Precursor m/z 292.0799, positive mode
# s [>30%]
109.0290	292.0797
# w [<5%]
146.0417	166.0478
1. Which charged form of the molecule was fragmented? [M+H]+
2. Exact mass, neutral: 291.0718
3. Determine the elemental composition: C12H12F3NO4
4. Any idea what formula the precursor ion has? C12H13F3NO4+
5. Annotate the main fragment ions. 109.0290 C6H5O2+
6. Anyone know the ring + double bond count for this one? 6
7. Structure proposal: Cc1ccc(C(=O)N2CCC(C(=O)O)(C(F)(F)F)C2)o1
8. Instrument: Bruker timsTOF Pro 2
9. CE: stepped 20/40/60 eV
10. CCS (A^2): 157.0
